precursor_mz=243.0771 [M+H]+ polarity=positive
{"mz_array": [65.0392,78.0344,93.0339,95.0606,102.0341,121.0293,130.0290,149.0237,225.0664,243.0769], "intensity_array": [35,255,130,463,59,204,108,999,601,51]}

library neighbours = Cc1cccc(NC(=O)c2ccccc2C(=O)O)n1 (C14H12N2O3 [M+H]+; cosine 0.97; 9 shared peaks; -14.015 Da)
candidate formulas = C13H10N2O3 (+2.8 ppm), C7H11N6O2P (+7.1 ppm), C8H10F4N2O2 (+8.2 ppm), C13H10F4 (-8.4 ppm); 22 CHNOPSFCl formulas within 10 ppm
formula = C13H10N2O3
precursor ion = C13H11N2O3+
rdbe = 10
smiles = O=C(O)c1ccccc1C(=O)Nc1ccccn1
instrument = Bruker timsTOF Pro 2
collision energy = 20/40/60 eV combined
ccs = 147.4
